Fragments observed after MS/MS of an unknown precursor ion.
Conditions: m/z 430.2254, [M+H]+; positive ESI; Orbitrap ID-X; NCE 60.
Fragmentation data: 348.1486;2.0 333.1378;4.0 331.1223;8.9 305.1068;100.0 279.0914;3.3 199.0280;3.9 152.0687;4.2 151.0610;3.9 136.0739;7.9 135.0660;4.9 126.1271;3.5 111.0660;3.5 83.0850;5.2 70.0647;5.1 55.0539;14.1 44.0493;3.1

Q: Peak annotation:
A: 331.1223 C16H19N4O2S+, 305.1068 C14H17N4O2S+, 55.0539 C4H7+
Q: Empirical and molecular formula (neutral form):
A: C22H31N5O2S
Q: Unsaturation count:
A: 10
Q: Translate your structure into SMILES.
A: Cc1ccc(S(=O)(=O)c2cnc(N3CCN(C4CCCCC4)CC3)nc2N)cc1C
Q: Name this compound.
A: 2-(4-CYCLOHEXYLPIPERAZIN-1-YL)-5-(3,4-DIMETHYLBENZENESULFONYL)PYRIMIDIN-4-AMINE
